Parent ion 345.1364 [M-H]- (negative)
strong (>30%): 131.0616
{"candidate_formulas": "C20H18N4O2 (+2.0 ppm), C20H26OS2 (+3.4 ppm), C12H22F4N4OS (-4.0 ppm), C11H25Cl2FN6O (-4.1 ppm), C17H24F2O3S (+6.5 ppm); 73 CHNOPSFCl formulas within 10 ppm", "formula": "C20H18N4O2", "precursor_ion": "C20H17N4O2-", "fragments": "131.0616 C8H7N2-", "rdbe": "14", "smiles": "N#CCc1ccc(NC(=O)CCCc2nc(-c3ccccc3)no2)cc1", "instrument": "Bruker timsTOF Pro 2", "collision_energy": "40 eV", "ccs": "197.9"}
